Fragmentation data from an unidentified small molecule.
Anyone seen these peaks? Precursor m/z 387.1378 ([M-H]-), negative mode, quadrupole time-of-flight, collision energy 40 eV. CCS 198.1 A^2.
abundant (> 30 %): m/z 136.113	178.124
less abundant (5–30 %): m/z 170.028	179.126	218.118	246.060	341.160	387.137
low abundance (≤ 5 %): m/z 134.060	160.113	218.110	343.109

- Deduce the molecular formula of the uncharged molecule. C20H24N2O4S
- Substructure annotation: amide, sulfonamide, benzene ring, morpholine
- Common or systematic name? N-benzyl-3-(2,6-dimethylmorpholine-4-carbonyl)benzene-1-sulfonamide
- What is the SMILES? c1(CNS(=O)(=O)c2cccc(C(=O)N3CC(C)OC(C)C3)c2)ccccc1
